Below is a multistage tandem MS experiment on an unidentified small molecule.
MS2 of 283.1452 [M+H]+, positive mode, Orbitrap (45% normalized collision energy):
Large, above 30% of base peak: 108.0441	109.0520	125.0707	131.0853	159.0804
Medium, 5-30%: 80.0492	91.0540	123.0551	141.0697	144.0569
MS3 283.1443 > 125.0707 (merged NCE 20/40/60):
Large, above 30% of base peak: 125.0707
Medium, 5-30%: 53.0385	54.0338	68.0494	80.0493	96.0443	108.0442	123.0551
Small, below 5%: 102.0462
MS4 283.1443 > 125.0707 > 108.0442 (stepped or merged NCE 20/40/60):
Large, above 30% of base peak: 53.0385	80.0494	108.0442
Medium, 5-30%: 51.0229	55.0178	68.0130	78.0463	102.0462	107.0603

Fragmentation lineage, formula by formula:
C17H19N2O2+ -(C11H10O)-> C6H9N2O+ -(H3N)-> C6H6NO+
formula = C17H18N2O2
smiles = Oc1cncc(CNC(=O)C2CC2(C)c2ccccc2)c1
